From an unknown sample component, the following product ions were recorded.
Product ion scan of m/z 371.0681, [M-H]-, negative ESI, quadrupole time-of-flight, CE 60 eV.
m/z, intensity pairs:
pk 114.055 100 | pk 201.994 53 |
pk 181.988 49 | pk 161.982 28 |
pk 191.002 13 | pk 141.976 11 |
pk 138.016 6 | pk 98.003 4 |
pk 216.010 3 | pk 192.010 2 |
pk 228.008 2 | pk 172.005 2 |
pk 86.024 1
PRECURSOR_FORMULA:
C16H14F3N2O3S-
What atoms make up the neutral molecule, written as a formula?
C16H15F3N2O3S
List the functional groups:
carboxylic acid; amide; benzene ring; pyrrolidine; thiazole; trifluoromethyl
Predicted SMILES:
O=C(O)C1CCCN1C(=O)CCc1nc2cc(C(F)(F)F)ccc2s1
